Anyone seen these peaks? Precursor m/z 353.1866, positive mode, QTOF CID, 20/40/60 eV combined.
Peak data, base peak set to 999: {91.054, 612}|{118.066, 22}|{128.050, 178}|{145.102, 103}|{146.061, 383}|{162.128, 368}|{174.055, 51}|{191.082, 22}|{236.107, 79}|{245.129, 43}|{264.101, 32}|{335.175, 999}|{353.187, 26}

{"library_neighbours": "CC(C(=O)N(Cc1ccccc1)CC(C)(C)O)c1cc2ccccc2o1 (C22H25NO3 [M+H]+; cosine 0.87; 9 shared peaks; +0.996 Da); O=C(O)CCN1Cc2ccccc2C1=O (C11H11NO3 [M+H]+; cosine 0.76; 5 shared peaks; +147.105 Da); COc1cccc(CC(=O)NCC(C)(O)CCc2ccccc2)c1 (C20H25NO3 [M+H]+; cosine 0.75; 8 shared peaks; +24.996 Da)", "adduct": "[M+H]+", "formula": "C21H24N2O3", "fragments": "335.175 C21H23N2O2+, 146.061 C9H8NO+, 91.054 C7H7+", "rdbe": "11", "smiles": "CC(C)(O)CN(Cc1ccccc1)C(=O)CC1C(=O)Nc2ccccc21"}
